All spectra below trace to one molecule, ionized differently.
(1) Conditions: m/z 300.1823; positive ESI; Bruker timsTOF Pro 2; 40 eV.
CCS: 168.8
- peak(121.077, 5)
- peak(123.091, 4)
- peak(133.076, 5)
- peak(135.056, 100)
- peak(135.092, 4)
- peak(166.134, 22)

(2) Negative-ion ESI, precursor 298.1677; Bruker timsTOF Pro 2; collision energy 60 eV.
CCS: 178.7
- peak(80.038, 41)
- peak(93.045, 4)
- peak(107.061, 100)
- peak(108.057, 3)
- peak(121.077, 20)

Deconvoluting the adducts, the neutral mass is 299.1750 from 300.1823 as [M+H]+; 299.1750 from 298.1677 as [M-H]-.
Provide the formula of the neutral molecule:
C16H21N5O
Note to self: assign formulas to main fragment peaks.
from the [M+H]+ precursor, 166.134 C9H16N3+; 135.092 C8H11N2+; 135.056 C7H7N2O+; 133.076 C8H9N2+; 121.077 C7H9N2+
Structure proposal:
c1cn2c(n1)CCC(CN(C)C(=O)Nc1ccnc(C)c1)C2
